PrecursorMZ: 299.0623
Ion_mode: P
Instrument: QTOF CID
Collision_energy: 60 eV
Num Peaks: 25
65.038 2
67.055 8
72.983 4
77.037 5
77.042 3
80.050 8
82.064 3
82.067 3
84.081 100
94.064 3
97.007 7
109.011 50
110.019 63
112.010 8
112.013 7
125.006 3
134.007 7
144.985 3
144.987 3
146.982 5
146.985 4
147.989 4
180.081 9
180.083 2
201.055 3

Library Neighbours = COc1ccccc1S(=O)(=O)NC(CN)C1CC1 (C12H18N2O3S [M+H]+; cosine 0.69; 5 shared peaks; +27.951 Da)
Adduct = [M+H-NH3]+
Formula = C13H18ClN3O2S
Precursor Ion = C13H16ClN2O2S+
Fragments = 110.019 C6H6S+; 109.011 C6H5S+; 84.081 C5H10N+
Groups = amide; urea; piperidine; thiophene; aryl chloride
Smiles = C(N)(=O)N1CCCC(C(=O)NCCc2ccc(Cl)s2)C1
Name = N3-[2-(5-chlorothiophen-2-yl)ethyl]piperidine-1,3-dicarboxamide
